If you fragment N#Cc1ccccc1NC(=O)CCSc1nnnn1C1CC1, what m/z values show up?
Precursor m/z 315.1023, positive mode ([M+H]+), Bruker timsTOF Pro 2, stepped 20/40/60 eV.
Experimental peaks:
117.0451:129[C7H5N2+] 127.0361:215 143.0392:180[C4H7N4S+] 145.0398:174[C8H5N2O+] 155.0610:237[C10H7N2+] 173.0717:999[C10H9N2O+] 197.0500:316[C7H9N4OS+]
